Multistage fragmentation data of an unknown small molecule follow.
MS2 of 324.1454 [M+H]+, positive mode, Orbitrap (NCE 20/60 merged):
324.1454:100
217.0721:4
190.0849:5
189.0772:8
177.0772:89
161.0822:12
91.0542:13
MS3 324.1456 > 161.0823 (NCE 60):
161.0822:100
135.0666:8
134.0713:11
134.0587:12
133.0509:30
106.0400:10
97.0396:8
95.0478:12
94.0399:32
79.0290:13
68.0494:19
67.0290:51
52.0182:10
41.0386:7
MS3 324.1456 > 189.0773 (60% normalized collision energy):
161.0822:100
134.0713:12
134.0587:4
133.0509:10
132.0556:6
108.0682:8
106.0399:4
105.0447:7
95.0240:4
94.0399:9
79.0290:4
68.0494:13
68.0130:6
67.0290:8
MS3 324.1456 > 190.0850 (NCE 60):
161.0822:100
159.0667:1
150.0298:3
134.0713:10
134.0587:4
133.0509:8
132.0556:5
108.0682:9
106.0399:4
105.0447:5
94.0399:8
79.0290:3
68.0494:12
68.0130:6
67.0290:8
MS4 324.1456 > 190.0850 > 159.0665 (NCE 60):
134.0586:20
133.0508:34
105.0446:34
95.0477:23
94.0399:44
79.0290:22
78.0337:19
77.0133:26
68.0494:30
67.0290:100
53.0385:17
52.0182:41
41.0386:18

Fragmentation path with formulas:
C17H18N5O2+ -(C9H9NO2)-> C8H9N4+
C17H18N5O2+ -(C8H9NO)-> C9H9N4O+
C17H18N5O2+ -(C8H8NO)-> C9H10N4O+ -(CH3O)-> C8H7N4+
Formula: C17H17N5O2
Smiles: O=C(Cn1cnc2nc3n(c2c1=O)CCC3)NCc1ccccc1
